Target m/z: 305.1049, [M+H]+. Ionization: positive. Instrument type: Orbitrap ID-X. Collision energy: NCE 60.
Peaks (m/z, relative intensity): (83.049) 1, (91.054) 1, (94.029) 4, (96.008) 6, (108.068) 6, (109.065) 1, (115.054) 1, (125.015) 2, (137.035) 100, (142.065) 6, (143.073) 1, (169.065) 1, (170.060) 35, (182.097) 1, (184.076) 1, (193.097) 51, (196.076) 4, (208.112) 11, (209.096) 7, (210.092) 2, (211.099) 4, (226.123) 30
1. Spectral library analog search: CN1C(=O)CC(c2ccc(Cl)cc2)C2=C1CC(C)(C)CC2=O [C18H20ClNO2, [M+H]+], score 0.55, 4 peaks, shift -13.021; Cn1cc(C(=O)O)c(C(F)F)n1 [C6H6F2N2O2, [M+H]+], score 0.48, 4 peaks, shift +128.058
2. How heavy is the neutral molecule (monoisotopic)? 304.0979
3. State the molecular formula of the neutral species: C16H17ClN2O2
4. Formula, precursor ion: C16H18ClN2O2+
5. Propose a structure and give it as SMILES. CC1(C)CC(=O)C2=C(C1)NC(=O)NC2c1ccccc1Cl
6. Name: 4-(2-chlorophenyl)-7,7-dimethyl-4,6,7,8-tetrahydroquinazoline-2,5(1H,3H)-dione
